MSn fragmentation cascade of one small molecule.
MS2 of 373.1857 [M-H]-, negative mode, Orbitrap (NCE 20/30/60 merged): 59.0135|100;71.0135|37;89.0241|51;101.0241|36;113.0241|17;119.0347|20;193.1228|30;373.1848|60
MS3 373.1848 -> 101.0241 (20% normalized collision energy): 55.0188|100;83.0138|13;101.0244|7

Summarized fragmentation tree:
C18H29O8- -(C14H24O5)-> C4H5O3-
Which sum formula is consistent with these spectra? C18H30O8
Can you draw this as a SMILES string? CCC=CCC1C(CC(=O)O)CCC1OC1OC(CO)C(O)C(O)C1O
